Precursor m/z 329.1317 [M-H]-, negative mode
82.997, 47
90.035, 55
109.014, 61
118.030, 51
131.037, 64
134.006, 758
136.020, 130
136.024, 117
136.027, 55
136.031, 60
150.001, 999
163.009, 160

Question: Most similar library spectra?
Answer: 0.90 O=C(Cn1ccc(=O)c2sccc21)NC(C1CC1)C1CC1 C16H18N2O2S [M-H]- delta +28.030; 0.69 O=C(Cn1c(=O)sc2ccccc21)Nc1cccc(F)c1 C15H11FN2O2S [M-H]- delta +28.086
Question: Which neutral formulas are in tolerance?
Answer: C15H26ClF3S (-1.8 ppm), C18H22N2O2S (-3.7 ppm), C9H24FN6O2PS (-4.0 ppm), C14H25ClF2O4 (-6.0 ppm); 59 CHNOPSFCl formulas within 10 ppm
Question: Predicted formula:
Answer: C18H22N2O2S
Question: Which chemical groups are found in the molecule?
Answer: amide, pyridine, thiophene
Question: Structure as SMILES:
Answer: CC(NC(=O)Cn1ccc(=O)c2sccc21)C1CC2CCC1C2
Question: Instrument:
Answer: Bruker timsTOF Pro 2
Question: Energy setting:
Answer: 60 eV
Question: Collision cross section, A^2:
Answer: 180.1
